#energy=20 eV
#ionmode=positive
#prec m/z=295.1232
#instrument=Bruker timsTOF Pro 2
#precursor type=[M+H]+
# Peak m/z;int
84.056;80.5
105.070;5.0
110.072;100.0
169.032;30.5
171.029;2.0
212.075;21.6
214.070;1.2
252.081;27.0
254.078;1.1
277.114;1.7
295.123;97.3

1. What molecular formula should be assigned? C13H18N4O2S
2. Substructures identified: sulfonamide, benzene ring
3. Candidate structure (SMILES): CCc1ccc(S(=O)(=O)NC(C)c2nncn2C)cc1
4. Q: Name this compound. 4-ethyl-N-[1-(4-methyl-4H-1,2,4-triazol-3-yl)ethyl]benzene-1-sulfonamide
